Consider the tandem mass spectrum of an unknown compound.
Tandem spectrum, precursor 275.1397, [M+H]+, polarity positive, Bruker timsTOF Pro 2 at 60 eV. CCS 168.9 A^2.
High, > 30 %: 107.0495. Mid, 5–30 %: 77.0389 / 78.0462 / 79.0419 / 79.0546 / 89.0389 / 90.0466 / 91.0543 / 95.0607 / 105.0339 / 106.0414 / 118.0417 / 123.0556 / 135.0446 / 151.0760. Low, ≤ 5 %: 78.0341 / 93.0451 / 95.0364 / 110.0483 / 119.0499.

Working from [M+H]+: M = 275.1397 - 1.0073 = 274.1324 Da.
19 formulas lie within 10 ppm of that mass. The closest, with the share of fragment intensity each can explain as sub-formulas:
C15H18N2O3 +2.5 ppm, 99%
C9H19N6O2P +6.2 ppm, 99%
C8H15FN8O2 +8.1 ppm, 100%
Coverage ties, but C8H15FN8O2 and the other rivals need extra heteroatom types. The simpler C15H18N2O3 is right (+2.5 ppm; RDBE 8).
So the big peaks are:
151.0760 C9H11O2+, loss of C6H8N2O
135.0446 C8H7O2+, loss of C7H12N2O
107.0495 C7H7O+, loss of C8H12N2O2; hydroxybenzyl
105.0339 C7H5O+, loss of C8H14N2O2
77.0389 C6H5+, loss of C9H14N2O3; phenyl
Identification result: N-[(3,4-dimethoxyphenyl)methyl]-4-methoxypyridin-3-amine (C15H18N2O3) with SMILES COc1ccncc1NCc1ccc(OC)c(OC)c1.
